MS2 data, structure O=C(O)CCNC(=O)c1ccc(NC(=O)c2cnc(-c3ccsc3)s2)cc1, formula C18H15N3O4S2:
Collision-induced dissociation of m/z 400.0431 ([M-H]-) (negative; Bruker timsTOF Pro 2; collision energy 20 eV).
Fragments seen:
big peaks (> 30 %) at m/z 233.0576; 400.0446.
mid-size peaks (5–30 %) at m/z 161.0358; 165.9789; 328.0231.
Ion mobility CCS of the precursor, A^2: 187.7
